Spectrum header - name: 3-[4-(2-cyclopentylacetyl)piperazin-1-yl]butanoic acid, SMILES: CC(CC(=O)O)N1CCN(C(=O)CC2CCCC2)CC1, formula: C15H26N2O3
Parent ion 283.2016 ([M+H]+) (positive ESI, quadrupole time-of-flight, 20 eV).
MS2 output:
83.0857 (4, C6H11+), 113.1076 (11, C6H13N2+), 173.1292 (53, C8H17N2O2+), 180.1390 (3, C11H18NO+), 223.1810 (47, C13H23N2O+), 240.1598 (7, C13H22NO3+), 283.2021 (100, C15H27N2O3+)
CCS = 174.0
